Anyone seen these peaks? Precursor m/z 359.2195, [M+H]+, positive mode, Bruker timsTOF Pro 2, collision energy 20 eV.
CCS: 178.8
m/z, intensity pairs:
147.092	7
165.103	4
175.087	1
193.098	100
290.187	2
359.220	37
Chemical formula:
C18H26N6O2
Rings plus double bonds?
9
Compound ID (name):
1-[1-methyl-3-(oxan-4-yl)-1H-pyrazole-4-carbonyl]-3-[(1H-1,2,4-triazol-1-yl)methyl]piperidine
Translate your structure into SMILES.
c1(C(=O)N2CCCC(Cn3cncn3)C2)cn(C)nc1C1CCOCC1
